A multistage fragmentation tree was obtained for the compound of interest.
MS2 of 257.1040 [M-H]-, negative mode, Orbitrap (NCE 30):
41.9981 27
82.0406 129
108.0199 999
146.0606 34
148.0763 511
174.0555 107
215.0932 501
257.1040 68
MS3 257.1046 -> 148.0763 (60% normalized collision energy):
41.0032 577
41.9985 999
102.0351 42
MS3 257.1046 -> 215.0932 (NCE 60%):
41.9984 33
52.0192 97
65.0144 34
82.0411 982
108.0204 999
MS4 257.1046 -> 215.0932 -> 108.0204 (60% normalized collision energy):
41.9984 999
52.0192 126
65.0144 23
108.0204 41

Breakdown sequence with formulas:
C13H13N4O2- -(C4H3N3O)-> C9H10NO-
C13H13N4O2- -(C2H2O)-> C11H11N4O- -(C7H9N)-> C4H2N3O-
1. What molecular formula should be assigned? C13H14N4O2
2. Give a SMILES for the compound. CC(=O)NC(C(=O)Nc1ccn[nH]1)c1ccccc1
